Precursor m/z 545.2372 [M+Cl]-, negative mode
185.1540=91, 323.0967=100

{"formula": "C23H42O12", "fragments": "185.1540 C11H21O2-", "diagnostic_ions": "185.1540 = fatty acyl carboxylate 11:0", "class": "Saccharolipids", "smiles": "C1(O)C(O)C(COC(=O)CCCCCCCC(C)C)OC(OC2OC(CO)C(O)C(O)C2O)C1O", "instrument": "Orbitrap ID-X", "collision_energy": "30% (normalized)"}
